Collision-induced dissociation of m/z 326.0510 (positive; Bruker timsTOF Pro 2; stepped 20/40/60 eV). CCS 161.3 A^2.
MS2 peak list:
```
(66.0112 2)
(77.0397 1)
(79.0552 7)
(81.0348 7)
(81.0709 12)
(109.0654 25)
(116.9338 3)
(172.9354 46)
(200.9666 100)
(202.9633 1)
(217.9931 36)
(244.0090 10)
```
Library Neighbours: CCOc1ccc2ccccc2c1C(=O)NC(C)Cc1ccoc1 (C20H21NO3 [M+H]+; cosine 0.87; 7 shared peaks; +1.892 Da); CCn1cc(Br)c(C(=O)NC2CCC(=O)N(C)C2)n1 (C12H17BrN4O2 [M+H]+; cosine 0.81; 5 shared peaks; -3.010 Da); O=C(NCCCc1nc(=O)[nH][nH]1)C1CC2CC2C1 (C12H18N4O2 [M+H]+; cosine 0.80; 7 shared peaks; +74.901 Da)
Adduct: [M+H]+
Formula: C13H16BrN3O2
Smiles: CCn1cc(Br)c(C(=O)NC(C)Cc2ccco2)n1
